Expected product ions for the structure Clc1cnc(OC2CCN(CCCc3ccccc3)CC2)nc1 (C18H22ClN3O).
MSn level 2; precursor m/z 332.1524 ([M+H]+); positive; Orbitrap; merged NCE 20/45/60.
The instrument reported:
peak	MZ	Rel. Int.
1	44.049	51
2	55.054	8
3	56.049	2
4	70.065	7
5	84.080	4
6	91.054	30
7	98.096	40
8	131.000	2
9	135.044	14
10	148.087	3
11	148.112	12
12	202.159	45
13	237.106	2
14	247.090	5
15	332.152	100
